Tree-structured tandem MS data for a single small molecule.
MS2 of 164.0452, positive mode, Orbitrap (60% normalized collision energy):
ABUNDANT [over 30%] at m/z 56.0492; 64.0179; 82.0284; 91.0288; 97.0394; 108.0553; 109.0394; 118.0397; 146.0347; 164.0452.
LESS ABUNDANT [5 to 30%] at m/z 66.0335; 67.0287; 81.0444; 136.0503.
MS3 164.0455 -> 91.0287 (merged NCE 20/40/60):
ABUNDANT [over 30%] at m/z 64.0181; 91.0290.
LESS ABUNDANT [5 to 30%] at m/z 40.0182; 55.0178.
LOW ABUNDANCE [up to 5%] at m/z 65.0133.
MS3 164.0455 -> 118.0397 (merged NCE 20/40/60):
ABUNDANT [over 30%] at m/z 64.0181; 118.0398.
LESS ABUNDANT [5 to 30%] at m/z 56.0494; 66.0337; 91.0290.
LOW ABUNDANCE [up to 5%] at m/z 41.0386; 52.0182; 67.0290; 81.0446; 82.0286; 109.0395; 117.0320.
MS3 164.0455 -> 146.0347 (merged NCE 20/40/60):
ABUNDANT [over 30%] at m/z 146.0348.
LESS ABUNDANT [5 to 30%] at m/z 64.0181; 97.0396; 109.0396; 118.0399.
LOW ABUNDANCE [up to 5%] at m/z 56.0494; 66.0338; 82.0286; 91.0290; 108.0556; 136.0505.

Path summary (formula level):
C7H6N3O2+ -(CH2O2)-> C6H4N3+
C7H6N3O2+ -(H2O)-> C7H4N3O+
Adduct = [M+H]+
Formula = C7H5N3O2
Smiles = O=C(O)c1cnn2cccnc12
